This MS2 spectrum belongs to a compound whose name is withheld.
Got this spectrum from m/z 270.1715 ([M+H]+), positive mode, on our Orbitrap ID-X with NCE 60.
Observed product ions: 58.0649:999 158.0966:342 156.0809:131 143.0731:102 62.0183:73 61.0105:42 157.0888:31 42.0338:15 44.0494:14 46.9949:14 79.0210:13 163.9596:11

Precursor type [M+H]+; M(neutral) = 270.1715 - 1.0073 = 269.1642 Da.
The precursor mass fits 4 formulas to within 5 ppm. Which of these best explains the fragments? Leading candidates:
C15H19N5 +0.7 ppm, 91%
C11H24FNO5 +1.4 ppm, 57%
C7H23N7O2S +3.1 ppm, 65%
C12H20FN5O -3.6 ppm, 65%
Flag: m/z 158.0966 has no C7H23N7O2S-derived formula; C15H19N5 gives C11H12N+.
We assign C15H19N5, which fits the MS/MS peaks best (+0.7 ppm; RDBE = 9).
Interpreting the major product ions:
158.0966 C11H12N+, loss of C4H8N4
157.0888 C11H11N+, loss of C4H9N4
156.0809 C11H10N+, loss of C4H10N4
143.0731 C10H9N+, loss of C5H11N4
58.0649 C3H8N+, loss of C12H12N4; dimethyliminium
Proposed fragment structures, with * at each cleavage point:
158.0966 *CCc1c[nH]c2ccc(C*)cc12
157.0888 *CCc1c[nH]c2ccc(C*)cc12
156.0809 *CCc1c[nH]c2ccc(C*)cc12
58.0649 *CN(C)C
Identify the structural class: Tryptamines and derivatives
On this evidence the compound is rizatriptan (C15H19N5), SMILES CN(C)CCc1c[nH]c2ccc(Cn3cncn3)cc12.
